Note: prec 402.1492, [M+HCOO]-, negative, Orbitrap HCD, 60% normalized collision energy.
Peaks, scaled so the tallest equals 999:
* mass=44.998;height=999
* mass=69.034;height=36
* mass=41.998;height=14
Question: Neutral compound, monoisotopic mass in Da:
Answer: 357.1511
Question: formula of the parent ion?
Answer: C20H24N3O4S-
Question: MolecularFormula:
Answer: C19H23N3O2S
Question: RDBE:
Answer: 10
Question: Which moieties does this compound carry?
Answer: amide; tertiary amine; benzene ring; thiophene
Question: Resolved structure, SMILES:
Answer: Cc1noc(C)c1CC(=O)NCC(c1csc2ccccc12)N(C)C
